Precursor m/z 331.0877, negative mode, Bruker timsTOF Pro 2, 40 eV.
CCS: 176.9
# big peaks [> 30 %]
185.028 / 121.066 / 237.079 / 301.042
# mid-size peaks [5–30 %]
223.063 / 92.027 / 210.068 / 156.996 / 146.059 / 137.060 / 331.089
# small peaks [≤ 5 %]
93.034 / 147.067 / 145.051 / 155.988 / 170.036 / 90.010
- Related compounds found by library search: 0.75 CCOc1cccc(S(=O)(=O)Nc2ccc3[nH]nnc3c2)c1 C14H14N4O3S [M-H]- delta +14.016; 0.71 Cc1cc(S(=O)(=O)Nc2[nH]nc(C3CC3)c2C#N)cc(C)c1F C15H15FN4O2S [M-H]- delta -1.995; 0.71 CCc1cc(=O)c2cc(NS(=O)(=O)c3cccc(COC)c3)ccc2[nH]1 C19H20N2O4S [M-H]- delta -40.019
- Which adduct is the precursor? [M-H]-
- Exact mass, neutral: 332.0943
- Possible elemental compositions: C10H20O12 (-1.5 ppm), C15H16N4O3S (+2.0 ppm), C13H21N2O4PS (-3.0 ppm); 80 CHNOPSFCl formulas within 10 ppm
- Which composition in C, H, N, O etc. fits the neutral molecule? C15H16N4O3S
- Assign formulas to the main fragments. 301.042 C13H9N4O3S-, 185.028 C8H9O3S-, 156.996 C6H5O3S-, 147.067 C7H7N4-, 145.051 C7H5N4-, 121.066 C8H9O-, 93.034 C6H5O-, 92.027 C4H2N3-
- How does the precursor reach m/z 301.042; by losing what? C2H6
- What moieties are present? nitrile; sulfonamide; benzene ring; pyrazole
- What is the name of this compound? N-(4-cyano-3-cyclopropyl-1H-pyrazol-5-yl)-3-ethoxybenzene-1-sulfonamide
- Report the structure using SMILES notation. CCOc1cccc(S(=O)(=O)Nc2[nH]nc(C3CC3)c2C#N)c1
